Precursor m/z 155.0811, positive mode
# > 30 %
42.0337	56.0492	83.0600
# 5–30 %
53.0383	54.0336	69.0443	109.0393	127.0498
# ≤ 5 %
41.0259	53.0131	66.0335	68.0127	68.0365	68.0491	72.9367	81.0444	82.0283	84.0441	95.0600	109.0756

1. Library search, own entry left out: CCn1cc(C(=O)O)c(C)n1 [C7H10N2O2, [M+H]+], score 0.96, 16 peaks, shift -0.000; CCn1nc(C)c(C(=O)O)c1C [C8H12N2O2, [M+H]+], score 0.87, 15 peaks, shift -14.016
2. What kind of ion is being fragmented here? [M+H]+
3. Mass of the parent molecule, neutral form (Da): 154.0742
4. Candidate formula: C7H10N2O2
5. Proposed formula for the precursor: C7H11N2O2+
6. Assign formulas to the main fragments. 127.0498 C5H7N2O2+, 109.0393 C5H5N2O+, 83.0600 C4H7N2+
7. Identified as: 1-Ethyl-5-methyl-1H-pyrazole-4-carboxylic acid
8. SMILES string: CCn1ncc(C(=O)O)c1C
9. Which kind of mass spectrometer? Orbitrap ID-X
10. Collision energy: NCE 60
